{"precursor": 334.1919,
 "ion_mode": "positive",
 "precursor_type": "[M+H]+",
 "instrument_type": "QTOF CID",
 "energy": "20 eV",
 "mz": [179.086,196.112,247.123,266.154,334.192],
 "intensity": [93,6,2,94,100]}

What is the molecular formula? C21H23N3O. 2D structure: CC(C)C(=O)NCc1ccccc1-c1ccc(Cn2ccnc2)cc1.
